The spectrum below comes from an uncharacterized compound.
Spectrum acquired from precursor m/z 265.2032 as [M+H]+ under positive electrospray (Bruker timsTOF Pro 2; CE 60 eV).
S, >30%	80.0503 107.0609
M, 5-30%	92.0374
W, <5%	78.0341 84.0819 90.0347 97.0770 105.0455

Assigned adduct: [M+H]+. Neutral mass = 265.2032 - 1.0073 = 264.1959 Da.
Formula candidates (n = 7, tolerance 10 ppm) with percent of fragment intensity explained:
C11H25FN4O2 -0.9 ppm, 32%
C12H29N2O2P -2.8 ppm, 2%
C14H24N4O +3.5 ppm, 100%
C7H21FN10 +9.3 ppm, 15%
Going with C14H24N4O here - most fragments fit it, +3.5 ppm off, RDBE 5.
The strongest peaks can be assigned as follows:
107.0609 C6H7N2+, loss of C8H18N2O
105.0455 C6H5N2+, loss of C8H20N2O
92.0374 C5H4N2+, loss of C9H21N2O
80.0503 C5H6N+, loss of C9H19N3O
Which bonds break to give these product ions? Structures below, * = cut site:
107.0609 *Cc1ccc(N)nc1
105.0455 *Cc1ccc(N)nc1
92.0374 *c1ccc(N)nc1
80.0503 *c1ccc(*)nc1
All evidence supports C14H24N4O with the connectivity N1(Cc2ccc(N)nc2)CCN(CC(C)O)C(C)C1.
